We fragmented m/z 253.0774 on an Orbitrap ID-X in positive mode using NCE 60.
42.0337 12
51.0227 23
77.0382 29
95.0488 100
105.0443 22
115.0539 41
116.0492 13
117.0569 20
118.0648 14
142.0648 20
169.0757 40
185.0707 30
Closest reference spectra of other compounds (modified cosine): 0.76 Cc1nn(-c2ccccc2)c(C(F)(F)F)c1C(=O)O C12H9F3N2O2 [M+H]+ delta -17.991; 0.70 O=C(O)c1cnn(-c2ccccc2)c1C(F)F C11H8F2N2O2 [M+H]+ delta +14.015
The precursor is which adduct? [M+H]+
What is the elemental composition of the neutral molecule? C12H10F2N2O2
Write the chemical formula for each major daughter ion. 185.0707 C11H9N2O+, 169.0757 C11H9N2+, 142.0648 C10H8N+, 77.0382 C6H5+
Do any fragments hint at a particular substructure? 77.0382 = phenyl
What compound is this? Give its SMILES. Cc1nn(-c2ccccc2)c(C(F)F)c1C(=O)O
Give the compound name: 5-(difluoromethyl)-3-methyl-1-phenyl-1H-pyrazole-4-carboxylic acid
